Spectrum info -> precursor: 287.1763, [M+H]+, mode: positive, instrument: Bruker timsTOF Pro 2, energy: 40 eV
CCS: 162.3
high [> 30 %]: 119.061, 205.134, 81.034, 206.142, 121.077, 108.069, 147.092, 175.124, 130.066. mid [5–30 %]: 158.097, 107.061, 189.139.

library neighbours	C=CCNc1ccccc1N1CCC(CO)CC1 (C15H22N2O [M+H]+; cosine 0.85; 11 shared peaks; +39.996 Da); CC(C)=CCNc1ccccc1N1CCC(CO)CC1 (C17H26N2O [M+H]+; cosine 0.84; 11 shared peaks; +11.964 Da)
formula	C17H22N2O2
smiles	c1(NCc2ccco2)ccccc1N1CCC(CO)CC1
